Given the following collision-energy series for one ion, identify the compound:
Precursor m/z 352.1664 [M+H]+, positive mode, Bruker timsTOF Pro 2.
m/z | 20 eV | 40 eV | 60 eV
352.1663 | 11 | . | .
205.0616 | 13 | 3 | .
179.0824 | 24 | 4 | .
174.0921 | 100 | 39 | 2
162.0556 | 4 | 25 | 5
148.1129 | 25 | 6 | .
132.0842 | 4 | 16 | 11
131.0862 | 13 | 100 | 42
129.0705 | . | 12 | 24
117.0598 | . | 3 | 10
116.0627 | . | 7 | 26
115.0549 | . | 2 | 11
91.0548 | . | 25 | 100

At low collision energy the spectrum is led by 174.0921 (C11H12NO+); at high energy, 91.0548 (C7H7+) takes over.
{"formula": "C20H21N3O3", "smiles": "CC1c2ccccc2CCN1C(=O)NCCn1c(=O)oc2ccccc21"}
